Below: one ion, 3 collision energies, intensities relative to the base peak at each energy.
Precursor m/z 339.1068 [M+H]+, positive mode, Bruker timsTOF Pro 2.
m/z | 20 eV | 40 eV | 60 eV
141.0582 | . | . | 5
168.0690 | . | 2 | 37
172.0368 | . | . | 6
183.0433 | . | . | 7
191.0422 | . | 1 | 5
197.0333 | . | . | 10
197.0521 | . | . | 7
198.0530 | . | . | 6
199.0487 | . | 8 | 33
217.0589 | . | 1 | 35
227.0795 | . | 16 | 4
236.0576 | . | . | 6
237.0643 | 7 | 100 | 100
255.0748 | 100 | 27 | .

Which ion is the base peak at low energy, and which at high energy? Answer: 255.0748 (C12H10F3N2O+) and 237.0643 (C12H8F3N2+), respectively.
- Based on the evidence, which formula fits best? C15H13F3N4O2
- What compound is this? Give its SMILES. Cc1nnc(C2CC(O)CN2c2ccc(C(F)(F)F)cc2C#N)o1
